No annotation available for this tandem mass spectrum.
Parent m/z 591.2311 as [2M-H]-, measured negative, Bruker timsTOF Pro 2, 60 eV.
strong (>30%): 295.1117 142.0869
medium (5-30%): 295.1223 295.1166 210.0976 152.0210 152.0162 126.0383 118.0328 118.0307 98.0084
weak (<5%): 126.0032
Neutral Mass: 296.1195
Precursor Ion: C28H39N4O6S2-
Fragments: 295.1117 C14H19N2O3S-; 152.0162 C7H6NOS-; 142.0869 C7H12NO2-; 126.0383 C6H8NS-
Formula: C14H20N2O3S
Rdbe: 6
Groups: carboxylic acid, amide, piperidine, thiazole
Smiles: Cc1nc(CCC(=O)N2CCC(CC(=O)O)CC2)cs1
